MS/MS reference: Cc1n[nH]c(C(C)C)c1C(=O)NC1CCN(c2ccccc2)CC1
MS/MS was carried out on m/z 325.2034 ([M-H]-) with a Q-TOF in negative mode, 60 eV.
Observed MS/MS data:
Large, > 30 %	123.0923
Medium, 5–30 %	107.0620, 108.0694
Small, ≤ 5 %	81.0458, 132.0561
